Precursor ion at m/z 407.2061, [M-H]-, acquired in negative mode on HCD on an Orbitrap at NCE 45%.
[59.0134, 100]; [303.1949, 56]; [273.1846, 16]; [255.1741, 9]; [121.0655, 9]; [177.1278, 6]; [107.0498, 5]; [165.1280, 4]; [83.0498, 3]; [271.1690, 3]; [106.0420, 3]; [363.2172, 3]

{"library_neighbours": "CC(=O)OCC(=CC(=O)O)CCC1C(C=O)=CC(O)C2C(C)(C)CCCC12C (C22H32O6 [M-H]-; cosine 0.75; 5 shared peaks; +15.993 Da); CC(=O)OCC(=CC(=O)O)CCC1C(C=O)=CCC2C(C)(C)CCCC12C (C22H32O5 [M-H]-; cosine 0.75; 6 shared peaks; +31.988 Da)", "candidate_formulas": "C20H38Cl2N2S (+0.2 ppm), C20H34F2O4S (-3.0 ppm), C22H32O7 (-3.5 ppm); 37 CHNOPSFCl formulas within 5 ppm", "formula": "C22H32O7", "precursor_ion": "C22H31O7-", "class": "Organoheterocyclic compounds > Naphthofurans", "smiles": "CC(=O)OC1C(O)C2C(C)C3=CC(=O)OC3(O)CC2C2(C)CCCC(C)(CO)C12"}
